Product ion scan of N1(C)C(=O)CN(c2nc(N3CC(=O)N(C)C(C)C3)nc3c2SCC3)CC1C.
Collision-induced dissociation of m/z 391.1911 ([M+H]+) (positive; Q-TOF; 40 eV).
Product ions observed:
#Product m/z,intensity
72.081,21
221.087,14
249.081,12
249.118,14
264.130,12
292.124,90
294.130,15
306.138,28
320.119,39
320.155,100
332.154,14
334.169,52
335.185,24
361.183,15
363.197,69
391.192,36
Ion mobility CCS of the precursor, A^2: 184.5
